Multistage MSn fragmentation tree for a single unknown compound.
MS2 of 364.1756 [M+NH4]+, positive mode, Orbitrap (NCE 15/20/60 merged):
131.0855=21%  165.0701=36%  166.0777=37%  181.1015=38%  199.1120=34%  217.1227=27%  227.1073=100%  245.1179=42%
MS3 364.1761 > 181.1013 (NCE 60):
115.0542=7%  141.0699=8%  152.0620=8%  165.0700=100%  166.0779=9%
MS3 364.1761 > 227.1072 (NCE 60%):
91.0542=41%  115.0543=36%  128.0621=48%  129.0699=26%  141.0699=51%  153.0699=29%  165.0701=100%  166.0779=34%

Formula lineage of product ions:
C19H26NO6+ -(C5H13NO6)-> C14H13+
C19H26NO6+ -(C4H11NO4)-> C15H15O2+
Proposed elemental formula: C19H22O6. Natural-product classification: Terpenoids / Sesquiterpenoids. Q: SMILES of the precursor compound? C=C(CO)C(=O)OC1CC(=C)C2CC(O)C(=C)C2C2OC(=O)C(=C)C12. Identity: Cynaropicrin.
